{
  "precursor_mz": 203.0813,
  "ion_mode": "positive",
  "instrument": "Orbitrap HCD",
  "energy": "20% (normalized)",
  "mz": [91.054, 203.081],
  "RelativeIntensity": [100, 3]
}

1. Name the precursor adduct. [M+H-H2O]+
2. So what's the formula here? C11H12N2O3
3. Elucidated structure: O=C(O)C1CC(=O)N(Cc2cccnc2)C1
